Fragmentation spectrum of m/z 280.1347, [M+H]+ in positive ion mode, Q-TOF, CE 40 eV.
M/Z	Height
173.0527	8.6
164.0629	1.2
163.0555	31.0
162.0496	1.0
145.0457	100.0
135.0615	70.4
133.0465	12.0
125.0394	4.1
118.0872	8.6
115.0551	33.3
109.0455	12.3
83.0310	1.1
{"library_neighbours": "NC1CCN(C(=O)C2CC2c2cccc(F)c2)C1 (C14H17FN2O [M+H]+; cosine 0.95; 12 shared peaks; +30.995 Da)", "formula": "C15H18FNO3", "precursor_ion": "C15H19FNO3+", "groups": "amide, benzene ring, aryl fluoride", "smiles": "O=C(NCC1COCCO1)C1CC1c1cccc(F)c1", "name": "N-[(1,4-dioxan-2-yl)methyl]-2-(3-fluorophenyl)cyclopropane-1-carboxamide"}
